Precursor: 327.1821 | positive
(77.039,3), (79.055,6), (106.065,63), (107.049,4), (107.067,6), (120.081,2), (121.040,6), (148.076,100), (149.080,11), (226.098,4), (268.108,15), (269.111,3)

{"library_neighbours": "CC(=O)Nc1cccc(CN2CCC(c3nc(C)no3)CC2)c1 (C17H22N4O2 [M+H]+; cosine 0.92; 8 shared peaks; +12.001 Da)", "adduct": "[M+H]+", "neutral_mass": "326.1743", "candidate_formulas": "C18H22N4O2 (+1.7 ppm), C12H24F2N4O4 (-5.3 ppm), C13H22F4N4O (+5.7 ppm); 34 CHNOPSFCl formulas within 10 ppm", "formula": "C18H22N4O2", "fragments": "268.108 C15H14N3O2+; 226.098 C13H12N3O+; 148.076 C9H10NO+; 121.040 C6H5N2O+; 106.065 C7H8N+; 79.055 C6H7+; 77.039 C6H5+", "diagnostic_ions": "77.039 = phenyl", "groups": "amide; benzene ring; pyridine", "smiles": "CCCNC(=O)c1ccc(NCc2cccc(NC(C)=O)c2)nc1", "name": "6-{[(3-acetamidophenyl)methyl]amino}-N-propylpyridine-3-carboxamide", "instrument": "Bruker timsTOF Pro 2", "collision_energy": "40 eV", "ccs": "182.4"}
